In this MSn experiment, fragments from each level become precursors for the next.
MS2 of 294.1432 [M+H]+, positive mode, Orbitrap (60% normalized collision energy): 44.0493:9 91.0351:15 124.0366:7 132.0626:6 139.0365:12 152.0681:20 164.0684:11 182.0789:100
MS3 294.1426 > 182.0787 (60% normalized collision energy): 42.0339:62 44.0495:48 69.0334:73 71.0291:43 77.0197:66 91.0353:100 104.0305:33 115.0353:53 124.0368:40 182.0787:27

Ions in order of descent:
C12H19F3N3O2+ -(C5H8N2O)-> C7H11F3NO+
Q: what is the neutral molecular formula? C12H18F3N3O2
Inferred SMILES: CCCc1nc(CN2CCCC(O)(C(F)(F)F)C2)no1
